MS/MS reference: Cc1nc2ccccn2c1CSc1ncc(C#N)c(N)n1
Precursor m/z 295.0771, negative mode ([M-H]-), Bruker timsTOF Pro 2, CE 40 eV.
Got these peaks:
+++, above 30% of base peak: 90.010 [C4N3-], 92.026 [C4H2N3-]
++, 5-30%: 91.018 [C4HN3-], 119.035 [C5H3N4-], 150.000 [C5H2N4S-], 151.008 [C5H3N4S-], 261.090
+, below 5%: 117.020 [C5HN4-], 234.077, 246.079, 247.073
